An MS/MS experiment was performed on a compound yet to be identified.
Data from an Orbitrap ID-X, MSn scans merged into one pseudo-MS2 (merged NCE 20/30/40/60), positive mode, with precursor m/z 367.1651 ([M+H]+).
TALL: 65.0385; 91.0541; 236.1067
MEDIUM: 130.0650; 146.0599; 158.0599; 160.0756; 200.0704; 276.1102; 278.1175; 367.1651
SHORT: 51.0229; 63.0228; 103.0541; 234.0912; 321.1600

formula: C21H22N2O4
smiles: CC(NC(=O)CCn1ccc2ccc(OCc3ccccc3)cc21)C(=O)O
